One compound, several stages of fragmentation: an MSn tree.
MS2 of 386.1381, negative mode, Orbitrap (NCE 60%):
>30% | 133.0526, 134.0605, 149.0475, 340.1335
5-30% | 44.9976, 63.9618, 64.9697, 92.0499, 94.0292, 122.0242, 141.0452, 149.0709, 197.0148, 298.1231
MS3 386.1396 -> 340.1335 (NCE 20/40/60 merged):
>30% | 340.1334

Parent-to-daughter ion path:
C16H24N3O6S- -(CH2O2)-> C15H22N3O4S-
ADDUCT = [M+HCOO]-
FORMULA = C15H23N3O4S
SMILES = CC(=O)Nc1ccc(S(=O)(=O)NCCCN2CCOCC2)cc1
